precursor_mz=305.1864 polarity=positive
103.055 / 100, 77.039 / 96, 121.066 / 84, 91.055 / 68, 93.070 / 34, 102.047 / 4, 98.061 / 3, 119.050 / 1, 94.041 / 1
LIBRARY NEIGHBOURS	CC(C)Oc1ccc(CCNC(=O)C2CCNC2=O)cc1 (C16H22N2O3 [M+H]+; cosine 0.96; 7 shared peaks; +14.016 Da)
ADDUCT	[M+H]+
FORMULA	C17H24N2O3
PRECURSOR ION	C17H25N2O3+
FRAGMENTS	121.066 C8H9O+, 103.055 C8H7+, 77.039 C6H5+
SMILES	CC(C)Oc1ccc(CCNC(=O)C2(C)CCNC2=O)cc1
NAME	3-methyl-2-oxo-N-{2-[4-(propan-2-yloxy)phenyl]ethyl}pyrrolidine-3-carboxamide
INSTRUMENT	Bruker timsTOF Pro 2
COLLISION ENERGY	60 eV
CCS	175.8
